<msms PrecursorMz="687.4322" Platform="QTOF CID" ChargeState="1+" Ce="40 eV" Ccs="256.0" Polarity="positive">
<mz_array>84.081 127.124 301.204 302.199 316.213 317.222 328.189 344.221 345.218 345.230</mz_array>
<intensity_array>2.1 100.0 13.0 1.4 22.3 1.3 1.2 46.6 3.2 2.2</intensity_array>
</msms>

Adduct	[2M+H]+
Formula	C17H25N7O
Fragments	344.221 C17H26N7O+; 127.124 C7H15N2+
Smiles	Cc1ccc(NC(=O)C(C)N2CCN(C)CC2)cc1-n1nnnc1C
